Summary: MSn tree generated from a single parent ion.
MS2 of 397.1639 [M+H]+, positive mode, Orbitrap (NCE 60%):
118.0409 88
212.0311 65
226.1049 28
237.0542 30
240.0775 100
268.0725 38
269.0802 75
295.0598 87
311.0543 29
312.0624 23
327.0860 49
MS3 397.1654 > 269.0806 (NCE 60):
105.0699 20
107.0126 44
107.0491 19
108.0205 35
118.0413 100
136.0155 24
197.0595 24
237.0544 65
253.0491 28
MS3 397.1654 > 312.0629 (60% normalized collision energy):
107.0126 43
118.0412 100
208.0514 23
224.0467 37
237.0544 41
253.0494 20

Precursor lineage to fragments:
C23H25O6+ -(C7H12O2)-> C16H13O4+
C23H25O6+ -(C6H13)-> C17H12O6+
1. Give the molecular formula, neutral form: C23H24O6
2. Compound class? Isoflav-2-enes
3. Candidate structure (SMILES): CCCCCOC(=O)COc1ccc2c(=O)c(-c3ccccc3OC)coc2c1
